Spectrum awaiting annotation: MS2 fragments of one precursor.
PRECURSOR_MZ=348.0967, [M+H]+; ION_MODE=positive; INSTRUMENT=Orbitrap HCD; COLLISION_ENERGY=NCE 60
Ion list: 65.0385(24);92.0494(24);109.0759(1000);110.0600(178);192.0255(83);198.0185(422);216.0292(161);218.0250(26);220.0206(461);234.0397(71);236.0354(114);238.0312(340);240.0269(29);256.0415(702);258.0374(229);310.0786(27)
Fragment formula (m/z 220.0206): C11H4F2NO2+
Anyone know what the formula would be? C17H12F3N3O2
Number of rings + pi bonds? 12
Please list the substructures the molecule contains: amide, benzene ring, pyridine, trifluoromethyl
Connectivity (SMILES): Cc1ccnc(NC(=O)c2c[nH]c3c(C(F)(F)F)cccc3c2=O)c1
